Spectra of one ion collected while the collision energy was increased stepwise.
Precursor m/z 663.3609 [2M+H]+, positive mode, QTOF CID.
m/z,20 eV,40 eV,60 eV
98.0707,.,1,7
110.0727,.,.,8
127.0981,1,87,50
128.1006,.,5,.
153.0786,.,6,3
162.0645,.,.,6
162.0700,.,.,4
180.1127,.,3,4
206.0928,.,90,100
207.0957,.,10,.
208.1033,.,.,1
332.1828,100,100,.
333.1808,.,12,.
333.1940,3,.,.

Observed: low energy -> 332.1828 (C15H22N7O2+) base peak; high energy -> 206.0928 (C10H12N3O2+) base peak.
- Provide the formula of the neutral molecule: C15H21N7O2
- Assigned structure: CCn1cnnc1CNC(=O)Nc1ccc(N2CCOCC2)nc1
